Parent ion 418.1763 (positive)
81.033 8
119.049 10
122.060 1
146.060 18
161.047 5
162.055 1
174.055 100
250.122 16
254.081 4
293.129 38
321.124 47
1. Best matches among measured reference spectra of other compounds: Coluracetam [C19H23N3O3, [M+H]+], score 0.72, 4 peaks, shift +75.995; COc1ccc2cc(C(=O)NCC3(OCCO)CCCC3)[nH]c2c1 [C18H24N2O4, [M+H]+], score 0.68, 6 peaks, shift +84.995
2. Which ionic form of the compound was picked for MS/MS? [M+H]+
3. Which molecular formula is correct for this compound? C24H23N3O4
4. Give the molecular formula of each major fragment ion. 321.124 C19H17N2O3+, 293.129 C18H17N2O2+, 254.081 C15H12NO3+, 174.055 C10H8NO2+, 161.047 C9H7NO2+, 146.060 C9H8NO+, 81.033 C5H5O+
5. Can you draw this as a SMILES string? COc1ccc2cc(C(=O)NC(Cc3ccccc3)C(=O)NCc3ccco3)[nH]c2c1
6. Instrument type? Orbitrap ID-X
7. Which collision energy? merged NCE 15/20/60
